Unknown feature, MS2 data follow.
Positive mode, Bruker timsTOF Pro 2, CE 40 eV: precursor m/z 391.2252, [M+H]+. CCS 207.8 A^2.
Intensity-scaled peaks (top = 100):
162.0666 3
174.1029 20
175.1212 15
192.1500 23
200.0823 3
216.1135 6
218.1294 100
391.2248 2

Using [M+H]+, the arithmetic 391.2252 - 1.0073 gives 390.2179 Da for M.
Taking C22H26N6O from the 62 candidates at 10 ppm (+2.9 ppm error, RDBE 13).
Formulas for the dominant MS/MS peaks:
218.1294 C12H16N3O+, loss of C10H11N3
216.1135 C12H14N3O+, loss of C10H13N3
192.1500 C11H18N3+, loss of C11H9N3O
175.1212 C11H15N2+, loss of C11H12N4O
174.1029 C10H12N3+, loss of C12H15N3O
162.0666 C8H8N3O+, loss of C14H19N3
Substructures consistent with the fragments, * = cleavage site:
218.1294 *C(=O)NCc1ccnc(N2CCCCC2)c1
216.1135 *C(=O)NCc1ccnc(N2CCCCC2)c1
192.1500 *NCc1ccnc(N2CCCCC2)c1
175.1212 *Cc1ccnc(N2CCCCC2)c1
Best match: Cn1cc(-c2ccccc2)c(NC(=O)NCc2ccnc(N3CCCCC3)c2)n1 [C22H26N6O]
